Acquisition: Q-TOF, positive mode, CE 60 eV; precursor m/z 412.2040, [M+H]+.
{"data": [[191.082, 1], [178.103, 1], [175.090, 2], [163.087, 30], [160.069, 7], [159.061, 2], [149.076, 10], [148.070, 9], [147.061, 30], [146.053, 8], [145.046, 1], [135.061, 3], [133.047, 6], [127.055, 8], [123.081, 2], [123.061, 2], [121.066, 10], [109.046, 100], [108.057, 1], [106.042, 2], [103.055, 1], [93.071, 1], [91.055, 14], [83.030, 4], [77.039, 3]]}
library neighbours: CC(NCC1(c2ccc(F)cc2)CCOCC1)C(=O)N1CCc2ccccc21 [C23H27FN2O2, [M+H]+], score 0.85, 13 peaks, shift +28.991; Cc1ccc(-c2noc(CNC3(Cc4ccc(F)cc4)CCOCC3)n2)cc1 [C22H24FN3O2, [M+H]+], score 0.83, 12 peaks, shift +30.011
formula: C23H26FN3O3
fragments: 160.069 C11H9F+; 149.076 C10H10F+; 147.061 C10H8F+; 109.046 C7H6F+
name: 4-[(4-fluorophenyl)methyl]-N-{[3-(3-methoxy-4-methylphenyl)-1,2,4-oxadiazol-5-yl]methyl}oxan-4-amine
smiles: COc1cc(-c2noc(CNC3(Cc4ccc(F)cc4)CCOCC3)n2)ccc1C
